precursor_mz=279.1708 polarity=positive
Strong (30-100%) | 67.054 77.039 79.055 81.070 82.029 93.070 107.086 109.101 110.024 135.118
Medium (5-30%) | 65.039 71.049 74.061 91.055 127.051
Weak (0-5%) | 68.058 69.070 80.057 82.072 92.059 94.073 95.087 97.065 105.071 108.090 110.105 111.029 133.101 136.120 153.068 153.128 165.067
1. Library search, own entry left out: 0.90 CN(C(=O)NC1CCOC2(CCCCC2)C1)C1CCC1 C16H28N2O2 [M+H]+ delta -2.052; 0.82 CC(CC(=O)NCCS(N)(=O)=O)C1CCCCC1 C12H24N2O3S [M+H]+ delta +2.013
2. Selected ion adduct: [M+H]+
3. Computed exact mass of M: 278.1630
4. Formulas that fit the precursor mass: C15H22N2O3 (+1.7 ppm), C12H23FN2O4 (-2.4 ppm), C9H23N6O2P (+5.4 ppm), C15H25ClF2 (+8.0 ppm); 12 CHNOPSFCl formulas within 10 ppm
5. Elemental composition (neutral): C15H22N2O3
6. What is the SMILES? O=C(Cc1ccon1)NC1CCOC2(CCCCC2)C1
7. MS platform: Bruker timsTOF Pro 2
8. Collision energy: 40 eV
9. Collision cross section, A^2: 163.0
